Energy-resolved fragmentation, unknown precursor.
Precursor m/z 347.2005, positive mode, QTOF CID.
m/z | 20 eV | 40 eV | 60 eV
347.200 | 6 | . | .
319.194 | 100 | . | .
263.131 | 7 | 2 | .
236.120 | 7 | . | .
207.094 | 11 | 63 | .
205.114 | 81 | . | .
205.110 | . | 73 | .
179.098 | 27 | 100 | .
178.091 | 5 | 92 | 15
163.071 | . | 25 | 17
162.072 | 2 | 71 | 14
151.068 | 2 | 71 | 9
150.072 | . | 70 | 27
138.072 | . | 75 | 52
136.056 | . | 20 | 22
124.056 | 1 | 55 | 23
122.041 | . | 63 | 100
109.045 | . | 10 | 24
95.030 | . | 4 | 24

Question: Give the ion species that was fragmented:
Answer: [M+H]+
Question: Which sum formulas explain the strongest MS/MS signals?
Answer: 207.094 C11H12FN2O+; 205.114 C12H14FN2+; 205.110 C10H13N4O+; 179.098 C10H12FN2+; 178.091 C10H11FN2+; 162.072 C10H9FN+; 151.068 C8H8FN2+; 150.072 C9H9FN+
Question: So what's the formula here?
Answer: C17H23FN6O
Question: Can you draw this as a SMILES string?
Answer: CC(C)(C)c1nnnn1CC(=O)N1CCN(c2ccccc2F)CC1
